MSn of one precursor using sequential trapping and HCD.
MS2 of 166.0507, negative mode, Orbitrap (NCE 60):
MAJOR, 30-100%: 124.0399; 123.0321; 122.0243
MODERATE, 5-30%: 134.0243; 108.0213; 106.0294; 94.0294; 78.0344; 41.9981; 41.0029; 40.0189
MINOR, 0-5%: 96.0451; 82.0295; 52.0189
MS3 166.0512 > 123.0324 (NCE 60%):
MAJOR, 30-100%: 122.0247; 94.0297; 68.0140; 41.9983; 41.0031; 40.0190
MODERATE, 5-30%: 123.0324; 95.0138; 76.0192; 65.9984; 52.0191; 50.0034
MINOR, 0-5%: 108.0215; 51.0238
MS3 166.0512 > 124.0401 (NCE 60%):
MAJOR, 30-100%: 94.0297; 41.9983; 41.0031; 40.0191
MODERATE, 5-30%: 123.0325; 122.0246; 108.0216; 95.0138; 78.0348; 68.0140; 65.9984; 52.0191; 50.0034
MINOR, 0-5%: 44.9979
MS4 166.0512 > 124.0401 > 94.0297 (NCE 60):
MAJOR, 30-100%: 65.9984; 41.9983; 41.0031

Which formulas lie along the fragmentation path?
C8H8NO3- -(C2H3O)-> C6H5NO2-
C8H8NO3- -(C2H2O)-> C6H6NO2- -(CH2O)-> C5H4NO-
ADDUCT	[M-H]-
FORMULA	C8H9NO3
NAME	3-Hydroxyacetaminophen
SMILES	Oc1ccc(NC(C)=O)cc1O
